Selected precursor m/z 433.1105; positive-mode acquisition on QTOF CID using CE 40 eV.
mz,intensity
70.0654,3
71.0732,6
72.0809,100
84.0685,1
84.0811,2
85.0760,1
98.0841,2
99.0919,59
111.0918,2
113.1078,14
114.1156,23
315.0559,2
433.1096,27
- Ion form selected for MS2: [M+H]+
- Identify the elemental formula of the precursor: C20H22ClN4O3S+
- For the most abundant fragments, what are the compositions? 114.1156 C6H14N2+; 113.1078 C6H13N2+; 99.0919 C5H11N2+; 72.0809 C4H10N+; 71.0732 C4H9N+
- Formula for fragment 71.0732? C4H9N+
- Write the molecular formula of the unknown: C20H21ClN4O3S
- Double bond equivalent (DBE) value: 12
- Molecular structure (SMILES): CCN1CCN(S(=O)(=O)c2ccc(Cl)c(C(=O)Nc3cccc(C#N)c3)c2)CC1
